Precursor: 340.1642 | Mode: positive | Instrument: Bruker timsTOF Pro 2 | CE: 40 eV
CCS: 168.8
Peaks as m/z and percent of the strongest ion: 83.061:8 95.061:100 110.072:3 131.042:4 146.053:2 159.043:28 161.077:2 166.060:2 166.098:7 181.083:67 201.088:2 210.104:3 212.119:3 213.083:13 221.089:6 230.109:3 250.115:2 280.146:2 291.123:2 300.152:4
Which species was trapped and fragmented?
[M+H]+
Neutral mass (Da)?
339.1558
Anyone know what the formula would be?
C17H20F3N3O
Total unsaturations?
8
Tentative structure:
CCC(Cc1ccc(C(F)(F)F)cc1)C(=O)NCc1ccnn1C
